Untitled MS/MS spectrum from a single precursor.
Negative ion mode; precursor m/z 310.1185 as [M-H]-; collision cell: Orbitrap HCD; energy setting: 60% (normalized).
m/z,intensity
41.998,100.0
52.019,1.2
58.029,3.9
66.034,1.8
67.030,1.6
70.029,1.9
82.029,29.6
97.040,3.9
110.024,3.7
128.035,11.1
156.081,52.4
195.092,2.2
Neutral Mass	311.1270
Precursor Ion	C17H16N3O3-
Fragments	156.081 C11H10N-, 97.040 C4H5N2O-, 82.029 C4H4NO-, 58.029 C2H4NO-, 41.998 CNO-
Diagnostic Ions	41.998 = cyanate
Formula	C17H17N3O3
Rdbe	11
Groups	amide, imide, benzene ring, pyridine
Smiles	Cc1ccc2nc(C)cc(C(=O)NC3CCC(=O)NC3=O)c2c1
